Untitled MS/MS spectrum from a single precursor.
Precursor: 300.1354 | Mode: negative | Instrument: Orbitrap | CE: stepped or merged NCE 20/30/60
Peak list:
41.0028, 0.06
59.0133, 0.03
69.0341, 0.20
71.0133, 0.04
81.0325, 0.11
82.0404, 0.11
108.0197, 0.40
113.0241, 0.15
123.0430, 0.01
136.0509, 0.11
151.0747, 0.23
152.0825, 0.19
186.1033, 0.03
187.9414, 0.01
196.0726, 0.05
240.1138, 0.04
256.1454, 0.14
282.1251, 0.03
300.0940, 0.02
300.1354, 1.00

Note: [M-H]- assumed; M = 300.1354 + 1.0073 = 301.1427 Da.
How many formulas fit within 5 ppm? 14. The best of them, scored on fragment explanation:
C16H19N3O3 +0.1 ppm, 93%
C10H20N7O2P +3.5 ppm, 81%
C13H20FN3O4 -3.7 ppm, 89%
C16H19N3O3 explains m/z 240.1138 as C14H14N3O-, a fragment for which C13H20FN3O4 has no subformula.
Note: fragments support C16H19N3O3 best. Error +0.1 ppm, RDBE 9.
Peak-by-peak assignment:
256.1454 C15H18N3O-, loss of carbon dioxide (CO2)
152.0825 C7H10N3O-, loss of C9H8O2
151.0747 C7H9N3O-, loss of C9H9O2
136.0509 C6H6N3O-, loss of C10H12O2
113.0241 C5H5O3-, loss of C11H13N3
108.0197 C4H2N3O-, loss of C12H16O2
82.0404 C3H4N3-, loss of C13H14O3
81.0325 C3H3N3-, loss of C13H15O3
69.0341 C4H5O-, loss of C12H13N3O2
Which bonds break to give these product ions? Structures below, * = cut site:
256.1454 *CCCC(=O)Nc1ccn(Cc2ccccc2C)n1
113.0241 *C(=O)CCCC(=O)O
108.0197 *C(=O)Nc1ccn(*)n1
82.0404 *Nc1ccn(*)n1
Match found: C16H19N3O3 / n1(Cc2ccccc2C)ccc(NC(=O)CCCC(=O)O)n1
